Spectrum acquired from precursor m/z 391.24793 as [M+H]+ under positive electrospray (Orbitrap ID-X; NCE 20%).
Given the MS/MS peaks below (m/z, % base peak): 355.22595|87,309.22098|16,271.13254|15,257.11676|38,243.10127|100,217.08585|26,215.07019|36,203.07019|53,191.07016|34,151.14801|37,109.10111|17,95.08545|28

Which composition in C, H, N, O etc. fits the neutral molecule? C23H34O5
Give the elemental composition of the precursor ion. C23H35O5+
What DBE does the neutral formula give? 7
Class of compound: Benzene and substituted derivatives / Phenoxyacetic acid derivatives
Q: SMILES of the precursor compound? CCCCCC(O)CCC1C(O)CC2Cc3c(cccc3OCC(=O)O)CC21
Compound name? Treprostinil
